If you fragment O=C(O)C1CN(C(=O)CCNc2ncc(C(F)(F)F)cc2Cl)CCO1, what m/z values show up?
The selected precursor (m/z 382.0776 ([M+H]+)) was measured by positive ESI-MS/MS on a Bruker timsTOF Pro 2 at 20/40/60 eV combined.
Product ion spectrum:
[86.061, 7] [140.071, 4] [179.983, 4] [186.077, 3] [197.009, 6] [209.010, 100] [251.020, 57] [382.078, 14]
